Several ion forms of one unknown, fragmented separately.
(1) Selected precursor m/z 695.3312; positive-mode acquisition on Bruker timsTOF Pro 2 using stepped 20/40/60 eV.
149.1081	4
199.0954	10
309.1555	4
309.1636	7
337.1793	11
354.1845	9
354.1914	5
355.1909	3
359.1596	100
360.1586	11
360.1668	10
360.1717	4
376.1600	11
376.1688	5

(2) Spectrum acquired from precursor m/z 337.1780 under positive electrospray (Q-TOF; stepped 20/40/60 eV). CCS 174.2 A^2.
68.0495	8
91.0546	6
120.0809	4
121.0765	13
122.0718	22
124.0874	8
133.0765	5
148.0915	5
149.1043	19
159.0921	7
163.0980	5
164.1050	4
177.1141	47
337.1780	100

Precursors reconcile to 336.1710 from 695.3312 as [2M+Na]+, 336.1707 from 337.1780 as [M+H]+.
Provide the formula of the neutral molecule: C18H20N6O
Note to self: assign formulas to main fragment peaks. from the [M+H]+ precursor, 177.1141 C9H13N4+, 124.0874 C6H10N3+, 122.0718 C6H8N3+, 121.0765 C7H9N2+, 68.0495 C4H6N+
Structural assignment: Cc1ccc(-c2noc(CN3CCn4c(nnc4C4CC4)C3)n2)cc1
